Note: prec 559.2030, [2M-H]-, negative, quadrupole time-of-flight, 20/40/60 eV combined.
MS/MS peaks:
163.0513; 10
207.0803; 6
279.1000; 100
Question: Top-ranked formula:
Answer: C13H16N2O5
Question: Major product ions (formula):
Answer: 279.1000 C13H15N2O5-; 163.0513 C8H7N2O2-
Question: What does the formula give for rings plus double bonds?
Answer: 7
Question: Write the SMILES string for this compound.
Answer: CCOc1cccnc1C(=O)N1CCOC(C(=O)O)C1
